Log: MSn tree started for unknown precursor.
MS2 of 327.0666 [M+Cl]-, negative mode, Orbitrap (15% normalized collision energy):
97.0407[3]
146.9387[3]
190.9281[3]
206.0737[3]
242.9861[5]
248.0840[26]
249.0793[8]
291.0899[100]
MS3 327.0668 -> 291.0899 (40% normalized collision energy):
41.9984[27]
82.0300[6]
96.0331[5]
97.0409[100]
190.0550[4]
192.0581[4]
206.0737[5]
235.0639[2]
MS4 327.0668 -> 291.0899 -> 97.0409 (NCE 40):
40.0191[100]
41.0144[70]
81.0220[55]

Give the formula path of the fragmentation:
C13H13ClFN4O3- -(ClH)-> C13H12FN4O3- -(C9H7FN2O2)-> C4H5N2O-
Elemental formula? C13H13FN4O3. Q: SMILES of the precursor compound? Cc1cc(NC(=O)CNc2ccc(F)c(C(N)=O)c2)no1. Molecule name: 2-fluoro-5-({[(5-methyl-1,2-oxazol-3-yl)carbamoyl]methyl}amino)benzamide.
